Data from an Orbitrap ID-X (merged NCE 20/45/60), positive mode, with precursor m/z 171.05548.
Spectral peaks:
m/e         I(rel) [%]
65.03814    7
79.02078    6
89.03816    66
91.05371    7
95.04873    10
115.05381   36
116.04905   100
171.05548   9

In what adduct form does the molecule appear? [M+H-H2O]+
Predicted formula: C10H8N2O2
Note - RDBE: 8
Which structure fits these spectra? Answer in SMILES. O=C(O)c1cc(-c2ccccc2)n[nH]1
